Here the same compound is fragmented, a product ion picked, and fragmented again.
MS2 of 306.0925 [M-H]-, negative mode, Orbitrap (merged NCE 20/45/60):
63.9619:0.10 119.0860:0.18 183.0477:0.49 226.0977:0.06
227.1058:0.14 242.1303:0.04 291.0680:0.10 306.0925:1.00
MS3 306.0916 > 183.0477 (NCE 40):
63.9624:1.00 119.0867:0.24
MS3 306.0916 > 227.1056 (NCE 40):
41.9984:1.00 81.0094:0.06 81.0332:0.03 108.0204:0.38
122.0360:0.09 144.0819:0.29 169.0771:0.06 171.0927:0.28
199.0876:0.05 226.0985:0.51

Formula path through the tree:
C14H16N3O3S- -(C5H5N3O)-> C9H11O2S-
So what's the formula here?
C14H17N3O3S
Putative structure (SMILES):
COc1ncc(NS(=O)(=O)c2c(C)cc(C)cc2C)cn1
